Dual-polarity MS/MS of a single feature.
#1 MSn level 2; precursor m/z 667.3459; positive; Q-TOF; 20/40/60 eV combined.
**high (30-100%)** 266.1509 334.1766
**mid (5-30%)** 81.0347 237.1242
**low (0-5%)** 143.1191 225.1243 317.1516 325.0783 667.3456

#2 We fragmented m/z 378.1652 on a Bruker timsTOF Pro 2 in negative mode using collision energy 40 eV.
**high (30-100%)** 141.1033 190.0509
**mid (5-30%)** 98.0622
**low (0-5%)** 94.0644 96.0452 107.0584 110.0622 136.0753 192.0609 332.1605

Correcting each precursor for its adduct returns 333.1693 from 667.3459 as [2M+H]+; 333.1670 from 378.1652 as [M+HCOO]-.
Question: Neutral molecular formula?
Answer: C17H23N3O4
Question: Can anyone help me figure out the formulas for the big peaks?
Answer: from the [2M+H]+ precursor, 334.1766 C17H24N3O4+, 266.1509 C13H20N3O3+, 237.1242 C12H17N2O3+, 225.1243 C11H17N2O3+, 81.0347 C5H5O+
Question: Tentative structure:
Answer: CC1CCC(C(N)=O)CN1C(=O)C1CC(=O)N(Cc2ccco2)C1
